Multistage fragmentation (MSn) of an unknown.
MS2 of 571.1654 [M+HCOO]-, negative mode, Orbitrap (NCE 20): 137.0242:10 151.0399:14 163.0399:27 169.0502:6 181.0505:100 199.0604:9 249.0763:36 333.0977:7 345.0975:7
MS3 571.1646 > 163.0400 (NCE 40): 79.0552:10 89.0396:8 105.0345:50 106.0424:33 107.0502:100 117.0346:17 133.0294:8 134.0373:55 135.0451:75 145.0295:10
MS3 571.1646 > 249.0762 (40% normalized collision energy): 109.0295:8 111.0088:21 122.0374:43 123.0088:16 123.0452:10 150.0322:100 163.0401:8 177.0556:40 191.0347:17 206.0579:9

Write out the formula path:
C25H31O15- -(C16H24O12)-> C9H7O3-
C25H31O15- -(C12H18O10)-> C13H13O5-
Formula:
C24H30O13
Compound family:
Hydrolyzable tannins
Structure, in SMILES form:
COc1ccc(C(=O)OC2C3C=COC(OC4OC(CO)C(O)C(O)C4O)C3C3(CO)OC23)cc1OC
Name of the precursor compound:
6-O-Veratroylcatalpol
Most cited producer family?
Plantaginaceae
